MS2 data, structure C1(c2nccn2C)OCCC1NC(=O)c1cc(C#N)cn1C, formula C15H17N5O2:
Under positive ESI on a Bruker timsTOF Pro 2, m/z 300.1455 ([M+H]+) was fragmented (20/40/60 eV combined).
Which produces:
78.034	21	C5H4N+
105.046	26	C6H5N2+
123.056	9	C6H7N2O+
123.092	12	C7H11N2+
133.040	99	C7H5N2O+
148.088	10	C8H10N3+
151.088	22	C8H11N2O+
176.082	13	C9H10N3O+
227.092	10	C12H11N4O+
270.134	9	C14H16N5O+
282.135	31	C15H16N5O+
300.146	100	C15H18N5O2+
Collision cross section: 175.0
